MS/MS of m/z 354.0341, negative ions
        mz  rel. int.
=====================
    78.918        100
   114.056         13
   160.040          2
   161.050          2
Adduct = [M-H]-
Formula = C15H18BrNO4
Smiles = COc1ccc(CCC(=O)N2CCC(C(=O)O)C2)cc1Br
Instrument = Bruker timsTOF Pro 2
Collision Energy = 60 eV
Ccs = 181.5
